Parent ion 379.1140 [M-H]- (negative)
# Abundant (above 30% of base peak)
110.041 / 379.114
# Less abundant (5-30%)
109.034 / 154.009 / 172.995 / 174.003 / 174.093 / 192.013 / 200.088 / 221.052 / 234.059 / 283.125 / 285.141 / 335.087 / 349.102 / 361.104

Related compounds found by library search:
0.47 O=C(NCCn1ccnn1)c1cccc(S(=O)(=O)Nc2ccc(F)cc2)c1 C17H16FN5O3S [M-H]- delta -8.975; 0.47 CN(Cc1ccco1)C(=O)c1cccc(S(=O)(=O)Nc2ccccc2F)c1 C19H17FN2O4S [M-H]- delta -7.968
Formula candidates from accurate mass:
C13H24F4N2O2S2 (-0.7 ppm), C16H15F3N6O2 (+1.1 ppm), C18H21FN2O4S (+1.8 ppm), C10H20ClF3N6O4 (+6.9 ppm), C14H14F6N6 (+7.5 ppm); 144 CHNOPSFCl formulas within 10 ppm
Which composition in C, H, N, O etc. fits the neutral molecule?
C18H21FN2O4S
Identify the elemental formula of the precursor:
C18H20FN2O4S-
What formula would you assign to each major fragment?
361.104 C18H18FN2O3S-, 349.102 C17H18FN2O3S-, 335.087 C16H16FN2O3S-, 234.059 C12H12NO2S-, 192.013 C9H6NO2S-, 174.003 C6H5FNO2S-, 172.995 C6H4FNO2S-, 110.041 C6H5FN-
SMILES:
CCN(CCO)C(=O)c1cc(S(=O)(=O)Nc2ccc(F)cc2)ccc1C
Instrument:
Bruker timsTOF Pro 2
CE:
40 eV
Collision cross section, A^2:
183.6
